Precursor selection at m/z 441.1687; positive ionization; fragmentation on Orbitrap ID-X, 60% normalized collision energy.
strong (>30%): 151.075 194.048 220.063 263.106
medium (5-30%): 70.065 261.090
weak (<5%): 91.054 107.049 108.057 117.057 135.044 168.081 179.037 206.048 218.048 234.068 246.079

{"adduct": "[M+H]+", "formula": "C23H25ClN4O3", "fragments": "263.106 C13H16ClN4+, 261.090 C13H14ClN4+, 220.063 C11H11ClN3+, 218.048 C11H9ClN3+, 206.048 C10H9ClN3+, 194.048 C9H9ClN3+, 151.075 C9H11O2+, 70.065 C4H8N+", "diagnostic_ions": "107.049 = hydroxybenzyl", "groups": "amide; methoxy; benzene ring; piperazine; imidazole; aryl chloride", "smiles": "COc1ccc(CC(=O)N2CCN(c3nccn3-c3cccc(Cl)c3)CC2)cc1OC"}
